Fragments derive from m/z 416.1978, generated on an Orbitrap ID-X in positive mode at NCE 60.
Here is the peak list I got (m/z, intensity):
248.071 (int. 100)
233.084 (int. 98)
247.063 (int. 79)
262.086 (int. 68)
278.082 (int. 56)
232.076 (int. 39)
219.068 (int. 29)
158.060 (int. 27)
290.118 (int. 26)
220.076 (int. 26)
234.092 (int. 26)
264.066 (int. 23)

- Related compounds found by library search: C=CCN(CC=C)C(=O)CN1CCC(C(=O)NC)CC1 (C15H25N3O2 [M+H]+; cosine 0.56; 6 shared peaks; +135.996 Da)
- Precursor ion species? [M+H]+
- Which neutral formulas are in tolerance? C25H25N3O3 (+2.2 ppm), C15H32ClFN5O3P (-2.4 ppm), C15H23F2N9O3 (+3.2 ppm), C14H33N5O5S2 (-4.3 ppm); 56 CHNOPSFCl formulas within 5 ppm
- What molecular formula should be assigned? C25H25N3O3
- Enter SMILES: c1ccnc2c(O)c(C(Nc3cc(C)ccn3)c3ccc(OC)c(OCC)c3)ccc12
